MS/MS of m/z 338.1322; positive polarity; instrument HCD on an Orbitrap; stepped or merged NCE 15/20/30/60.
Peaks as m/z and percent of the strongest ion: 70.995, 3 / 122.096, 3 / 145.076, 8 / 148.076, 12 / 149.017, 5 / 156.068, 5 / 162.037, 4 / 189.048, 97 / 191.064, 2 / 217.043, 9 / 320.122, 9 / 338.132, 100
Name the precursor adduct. [M+H]+. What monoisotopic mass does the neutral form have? 337.1249. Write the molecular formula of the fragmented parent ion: C19H20N3OS+. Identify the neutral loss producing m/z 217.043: C8H11N. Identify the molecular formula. C19H19N3OS. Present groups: amide; aniline nitrogen; benzene ring; thiazole. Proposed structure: Cc1cccc(NC(=O)Cc2csc(Nc3ccccc3)n2)c1C.
